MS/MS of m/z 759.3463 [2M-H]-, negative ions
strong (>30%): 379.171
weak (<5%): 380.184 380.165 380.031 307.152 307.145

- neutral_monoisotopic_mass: 380.1770
- Write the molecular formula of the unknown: C19H28N2O4S
- Identify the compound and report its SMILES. O=C(O)CCN1CCN(S(=O)(=O)c2ccc(C3CCCCC3)cc2)CC1
- Instrument: Bruker timsTOF Pro 2
- Energy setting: 40 eV
- CCS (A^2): 264.0
